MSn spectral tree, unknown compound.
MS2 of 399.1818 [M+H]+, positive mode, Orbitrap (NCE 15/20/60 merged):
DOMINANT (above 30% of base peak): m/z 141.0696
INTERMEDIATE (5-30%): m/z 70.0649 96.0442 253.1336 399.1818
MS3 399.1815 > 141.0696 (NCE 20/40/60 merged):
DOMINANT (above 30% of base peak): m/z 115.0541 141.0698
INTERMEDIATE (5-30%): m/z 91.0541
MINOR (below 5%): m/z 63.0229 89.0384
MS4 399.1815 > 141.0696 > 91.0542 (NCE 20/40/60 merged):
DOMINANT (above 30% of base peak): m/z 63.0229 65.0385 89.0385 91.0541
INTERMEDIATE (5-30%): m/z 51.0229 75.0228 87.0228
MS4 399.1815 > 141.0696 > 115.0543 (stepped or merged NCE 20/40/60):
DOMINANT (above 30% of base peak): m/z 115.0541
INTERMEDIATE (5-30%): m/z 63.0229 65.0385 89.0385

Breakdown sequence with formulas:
C24H23N4O2+ -(C13H14N4O2)-> C11H9+ -(C4H2)-> C7H7+
C24H23N4O2+ -(C13H14N4O2)-> C11H9+ -(C2H2)-> C9H7+
Based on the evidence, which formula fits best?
C24H22N4O2
Tentative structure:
O=C(NCc1cccc2ccccc12)N1CCC(Oc2cnc3ccccc3n2)C1
